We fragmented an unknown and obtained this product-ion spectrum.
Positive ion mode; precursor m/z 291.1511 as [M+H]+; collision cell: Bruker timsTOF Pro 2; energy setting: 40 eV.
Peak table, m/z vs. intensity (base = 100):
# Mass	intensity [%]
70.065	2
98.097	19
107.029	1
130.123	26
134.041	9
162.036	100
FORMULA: C16H19FN2O2
SMILES: COCC1(C)CCN(C(=O)c2c[nH]c3cccc(F)c23)C1
